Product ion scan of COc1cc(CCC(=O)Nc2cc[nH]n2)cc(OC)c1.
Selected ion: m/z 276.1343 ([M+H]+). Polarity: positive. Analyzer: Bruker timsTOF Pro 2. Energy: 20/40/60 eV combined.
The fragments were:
+++ (30-100%): m/z 84.0558 [C3H6N3+], 151.0757 [C9H11O2+], 165.0912 [C10H13O2+], 193.0864 [C11H13O3+], 258.1242 [C14H16N3O2+]
++ (5-30%): m/z 77.0389 [C6H5+], 78.0466 [C6H6+], 79.0545 [C6H7+], 91.0545 [C7H7+], 103.0546 [C8H7+], 105.0699 [C8H9+], 121.0651 [C8H9O+], 135.0804 [C9H11O+], 150.0676, 161.0596 [C10H9O2+], 228.0773 [C12H10N3O2+]
Collision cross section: 163.3
